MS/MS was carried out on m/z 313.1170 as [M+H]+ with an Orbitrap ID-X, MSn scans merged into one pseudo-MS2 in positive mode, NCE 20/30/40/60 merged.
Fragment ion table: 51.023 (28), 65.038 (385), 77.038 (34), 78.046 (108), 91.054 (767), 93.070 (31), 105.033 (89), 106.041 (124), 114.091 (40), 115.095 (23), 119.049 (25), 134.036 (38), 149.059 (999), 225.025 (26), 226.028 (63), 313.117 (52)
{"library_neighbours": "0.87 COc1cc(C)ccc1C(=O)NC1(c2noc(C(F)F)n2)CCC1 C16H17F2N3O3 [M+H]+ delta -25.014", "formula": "C17H16N2O4", "smiles": "COc1c(C)cccc1C(=O)Nc1ccc2c(c1)NC(=O)CO2", "name": "2-methoxy-3-methyl-N-(3-oxo-3,4-dihydro-2H-1,4-benzoxazin-6-yl)benzamide"}
